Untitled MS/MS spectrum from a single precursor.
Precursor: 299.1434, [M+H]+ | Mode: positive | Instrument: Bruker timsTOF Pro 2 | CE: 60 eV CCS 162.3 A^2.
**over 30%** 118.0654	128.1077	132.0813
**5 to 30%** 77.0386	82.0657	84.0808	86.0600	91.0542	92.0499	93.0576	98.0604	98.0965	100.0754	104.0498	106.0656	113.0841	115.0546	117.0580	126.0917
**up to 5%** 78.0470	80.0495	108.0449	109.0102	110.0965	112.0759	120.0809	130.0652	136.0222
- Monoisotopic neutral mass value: 298.1351
- Any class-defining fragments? 77.0386 = phenyl
- Top-ranked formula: C14H22N2O3S
- Substructures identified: tertiary amine; aniline nitrogen; benzene ring; morpholine
- Chemical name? 2-methanesulfonyl-N-[1-(morpholin-4-yl)propan-2-yl]aniline
- Tentative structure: CC(CN1CCOCC1)Nc1ccccc1S(C)(=O)=O
